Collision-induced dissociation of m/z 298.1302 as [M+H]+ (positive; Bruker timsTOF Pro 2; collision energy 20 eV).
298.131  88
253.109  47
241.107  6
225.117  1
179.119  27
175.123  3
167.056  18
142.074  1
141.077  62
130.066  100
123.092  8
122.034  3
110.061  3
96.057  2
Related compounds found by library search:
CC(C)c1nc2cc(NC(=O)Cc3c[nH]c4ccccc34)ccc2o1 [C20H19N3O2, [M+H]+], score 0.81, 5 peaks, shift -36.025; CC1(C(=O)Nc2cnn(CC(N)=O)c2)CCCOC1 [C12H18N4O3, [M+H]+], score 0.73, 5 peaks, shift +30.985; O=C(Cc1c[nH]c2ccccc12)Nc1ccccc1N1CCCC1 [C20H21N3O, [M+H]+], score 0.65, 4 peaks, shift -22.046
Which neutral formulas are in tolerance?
C15H15N5O2 (+1.2 ppm), C10H18F3N5S (-1.9 ppm), C13H20N3O3P (-4.4 ppm), C12H21F2NO3S (+6.4 ppm), C13H14F3N5 (+9.4 ppm); 25 CHNOPSFCl formulas within 10 ppm
Anyone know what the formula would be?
C15H15N5O2
Which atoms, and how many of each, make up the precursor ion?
C15H16N5O2+
Please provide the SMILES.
NC(=O)Cn1cc(NC(=O)Cc2c[nH]c3ccccc23)cn1
Chemical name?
N-[1-(carbamoylmethyl)-1H-pyrazol-4-yl]-2-(1H-indol-3-yl)acetamide
